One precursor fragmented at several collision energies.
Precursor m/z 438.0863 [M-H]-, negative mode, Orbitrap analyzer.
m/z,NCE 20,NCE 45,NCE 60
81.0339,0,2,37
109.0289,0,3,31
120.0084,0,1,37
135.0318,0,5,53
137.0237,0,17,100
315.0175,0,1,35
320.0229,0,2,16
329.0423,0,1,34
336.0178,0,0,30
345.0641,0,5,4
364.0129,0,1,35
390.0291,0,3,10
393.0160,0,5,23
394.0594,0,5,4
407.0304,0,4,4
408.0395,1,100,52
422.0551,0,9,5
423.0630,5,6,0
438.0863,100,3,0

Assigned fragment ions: 408.0395 C20H11ClN3O5-. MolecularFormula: C22H18ClN3O5. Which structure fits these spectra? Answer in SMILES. c12ncccc1oc(-c1cc(NC(=O)c3cc(OC)c(OC)c(OC)c3)ccc1Cl)n2.
